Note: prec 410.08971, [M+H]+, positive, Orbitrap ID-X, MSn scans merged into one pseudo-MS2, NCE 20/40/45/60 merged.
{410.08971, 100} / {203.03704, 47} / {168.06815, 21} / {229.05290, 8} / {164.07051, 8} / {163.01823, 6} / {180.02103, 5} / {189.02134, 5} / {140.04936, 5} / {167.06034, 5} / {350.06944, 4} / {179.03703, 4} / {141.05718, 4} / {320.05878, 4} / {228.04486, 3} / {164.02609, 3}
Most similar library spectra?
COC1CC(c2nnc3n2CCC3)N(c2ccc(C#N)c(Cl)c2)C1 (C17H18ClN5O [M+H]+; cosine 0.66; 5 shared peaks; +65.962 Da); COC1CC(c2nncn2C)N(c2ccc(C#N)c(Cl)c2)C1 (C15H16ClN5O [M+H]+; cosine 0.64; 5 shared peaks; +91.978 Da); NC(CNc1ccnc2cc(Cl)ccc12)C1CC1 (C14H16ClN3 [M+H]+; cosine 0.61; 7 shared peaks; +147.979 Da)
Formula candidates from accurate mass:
C17H14F3N5O2S (+1.0 ppm), C21H16ClN3O4 (-1.2 ppm), C15H17ClN7O3P (+1.3 ppm), C20H16FN5S2 (-1.7 ppm), C17H23ClF2NO2PS (-4.7 ppm); 102 CHNOPSFCl formulas within 5 ppm
Assigned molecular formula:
C21H16ClN3O4
Major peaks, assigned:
350.06944 C19H13ClN3O2+; 320.05878 C18H11ClN3O+; 164.02609 C9H7ClN+
Candidate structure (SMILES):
COc1cccc(OC)c1-c1cc(C(=O)O)nn1-c1ccnc2cc(Cl)ccc12
